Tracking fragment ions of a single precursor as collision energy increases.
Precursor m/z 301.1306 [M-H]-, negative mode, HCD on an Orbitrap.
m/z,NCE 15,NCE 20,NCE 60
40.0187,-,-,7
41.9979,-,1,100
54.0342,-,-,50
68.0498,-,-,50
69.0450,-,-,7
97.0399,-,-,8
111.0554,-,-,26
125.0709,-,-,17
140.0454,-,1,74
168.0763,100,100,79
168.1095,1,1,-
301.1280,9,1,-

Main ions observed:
140.0454 C5H6N3O2-; 54.0342 C3H4N-; 41.9979 CNO-
Formula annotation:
C15H18N4O3
Give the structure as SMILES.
CCN(N=Cc1ccc(OC)cc1)c1cc(=O)n(C)c(=O)[nH]1
